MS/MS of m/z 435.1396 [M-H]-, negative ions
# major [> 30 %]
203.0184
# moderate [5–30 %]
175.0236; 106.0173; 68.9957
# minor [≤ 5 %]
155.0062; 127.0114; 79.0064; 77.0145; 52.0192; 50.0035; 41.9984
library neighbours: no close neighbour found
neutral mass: 436.1471
formula: C19H19F3N6O3
fragments: 203.0184 C6H2F3N4O-, 175.0236 C5H2F3N4-, 68.9957 CF3-
rdbe: 12
groups: methoxy, urea, benzene ring, pyrrolidine, trifluoromethyl
smiles: N1(C(=O)Nc2ccccc2OC)CCC(COc2ccc3nnc(C(F)(F)F)n3n2)C1
instrument: Orbitrap ID-X, MSn scans merged into one pseudo-MS2
collision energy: NCE 15/20/40/60 merged
